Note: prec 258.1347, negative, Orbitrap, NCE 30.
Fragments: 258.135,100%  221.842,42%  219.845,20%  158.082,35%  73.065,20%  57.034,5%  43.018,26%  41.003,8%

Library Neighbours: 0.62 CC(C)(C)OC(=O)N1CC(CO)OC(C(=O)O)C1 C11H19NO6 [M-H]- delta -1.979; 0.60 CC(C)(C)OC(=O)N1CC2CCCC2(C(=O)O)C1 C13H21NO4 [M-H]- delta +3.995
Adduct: [M-H]-
Neutral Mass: 259.1420
Formula: C12H21NO5
Neutral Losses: C5H8O2 (a Boc group, as isobutene + CO2) to 158.082
Rdbe: 3
Smiles: CC(C)(C)OC(=O)N1CC(C(=O)O)OC(C)(C)C1
